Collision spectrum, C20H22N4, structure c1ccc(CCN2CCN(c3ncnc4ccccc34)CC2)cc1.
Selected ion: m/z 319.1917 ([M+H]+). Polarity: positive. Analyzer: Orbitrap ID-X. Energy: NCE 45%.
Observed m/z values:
56.0494, 2; 84.0680, 4; 105.0697, 19; 131.0603, 31; 134.0963, 3; 145.0759, 7; 160.1120, 3; 172.0868, 100; 189.1387, 12; 198.1026, 7; 227.1293, 2; 319.1917, 18
